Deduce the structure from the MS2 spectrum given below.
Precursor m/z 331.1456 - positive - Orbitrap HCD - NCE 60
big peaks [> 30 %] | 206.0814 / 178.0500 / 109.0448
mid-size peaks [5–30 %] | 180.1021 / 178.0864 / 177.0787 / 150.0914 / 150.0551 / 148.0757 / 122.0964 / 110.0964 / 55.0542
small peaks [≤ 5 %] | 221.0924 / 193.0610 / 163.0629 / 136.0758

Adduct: [M+H]+
Formula: C18H19FN2O3
Smiles: COc1cc(=O)n2c(c1C(=O)NCc1ccc(F)cc1)CCCC2
